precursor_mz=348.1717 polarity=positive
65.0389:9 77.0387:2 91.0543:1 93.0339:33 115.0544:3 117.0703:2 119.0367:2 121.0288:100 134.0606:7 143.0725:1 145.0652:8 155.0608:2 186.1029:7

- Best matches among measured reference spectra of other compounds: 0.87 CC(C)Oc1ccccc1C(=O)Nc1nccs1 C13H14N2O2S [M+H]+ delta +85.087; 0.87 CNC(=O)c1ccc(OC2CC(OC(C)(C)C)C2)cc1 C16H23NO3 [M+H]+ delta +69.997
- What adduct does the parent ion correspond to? [M+H]+
- Candidate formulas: C13H23ClFN7O (+2.2 ppm), C21H21N3O2 (+3.0 ppm), C16H22ClN7 (+5.5 ppm), C11H27F2N5OS2 (+5.5 ppm), C12H27ClFN3O5 (+6.0 ppm); 51 CHNOPSFCl formulas within 10 ppm
- Provide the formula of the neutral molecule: C21H21N3O2
- For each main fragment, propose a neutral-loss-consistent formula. 145.0652 C10H9O+, 134.0606 C8H8NO+, 121.0288 C7H5O2+, 93.0339 C6H5O+, 65.0389 C5H5+
- Candidate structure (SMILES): CC(C)Oc1ccccc1C(=O)N(C)c1ccc(-c2ccccc2)nn1
- MS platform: Bruker timsTOF Pro 2
- Which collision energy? 60 eV
- CCS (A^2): 186.2
